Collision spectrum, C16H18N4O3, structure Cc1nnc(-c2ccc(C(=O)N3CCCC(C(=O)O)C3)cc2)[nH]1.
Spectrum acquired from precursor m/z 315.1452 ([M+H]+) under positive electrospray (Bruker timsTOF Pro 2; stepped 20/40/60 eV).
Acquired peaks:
90.0339[9]
103.0542[3]
117.0450[9]
131.0609[3]
158.0719[41]
186.0670[100]
297.1354[3]
315.1452[9]
Ion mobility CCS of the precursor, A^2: 175.9
